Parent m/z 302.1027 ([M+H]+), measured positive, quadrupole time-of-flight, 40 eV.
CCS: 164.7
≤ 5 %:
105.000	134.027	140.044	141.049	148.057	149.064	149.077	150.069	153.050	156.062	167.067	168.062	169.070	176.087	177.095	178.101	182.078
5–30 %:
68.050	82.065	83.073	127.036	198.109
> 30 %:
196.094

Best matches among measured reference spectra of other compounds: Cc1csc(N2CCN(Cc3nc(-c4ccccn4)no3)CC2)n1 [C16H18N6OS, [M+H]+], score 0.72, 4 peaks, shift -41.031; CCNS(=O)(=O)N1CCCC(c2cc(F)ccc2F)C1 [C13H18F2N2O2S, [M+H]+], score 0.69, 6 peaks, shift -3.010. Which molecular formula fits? C14H17F2NO2S. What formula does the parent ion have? C14H18F2NO2S+. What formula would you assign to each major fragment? 196.094 C11H12F2N+, 83.073 C5H9N+, 82.065 C5H8N+. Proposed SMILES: O=S(=O)(C1CC1)N1CCC(c2c(F)cccc2F)CC1.
